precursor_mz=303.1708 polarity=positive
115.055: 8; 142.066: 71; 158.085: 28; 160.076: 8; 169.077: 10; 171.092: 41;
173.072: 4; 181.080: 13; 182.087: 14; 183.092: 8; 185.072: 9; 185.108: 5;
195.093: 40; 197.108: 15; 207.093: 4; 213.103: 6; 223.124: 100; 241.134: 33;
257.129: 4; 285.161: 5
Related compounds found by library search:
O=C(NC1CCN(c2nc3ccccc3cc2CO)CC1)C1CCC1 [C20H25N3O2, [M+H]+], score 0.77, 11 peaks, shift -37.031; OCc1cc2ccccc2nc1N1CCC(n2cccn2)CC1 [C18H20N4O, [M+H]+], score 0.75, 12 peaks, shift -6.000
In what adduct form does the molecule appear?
[M+H]+
Possible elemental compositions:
C10H22N8OS (-0.7 ppm), C8H24FN6O3P (+1.2 ppm), C17H22N2O3 (+1.6 ppm), C12H23ClN6O (+4.4 ppm), C16H27ClO3 (-4.5 ppm); 21 CHNOPSFCl formulas within 10 ppm
Determine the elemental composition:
C17H22N2O3
Major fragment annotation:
241.134 C15H17N2O+; 223.124 C15H15N2+; 197.108 C13H13N2+; 195.093 C13H11N2+; 171.092 C11H11N2+; 169.077 C11H9N2+; 158.085 C10H10N2+; 142.066 C10H8N+
Identify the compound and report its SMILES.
C(O)c1cc2ccccc2nc1N1CCCC(OCCO)C1
MS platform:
Bruker timsTOF Pro 2
CE:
40 eV
Collision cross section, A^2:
167.9
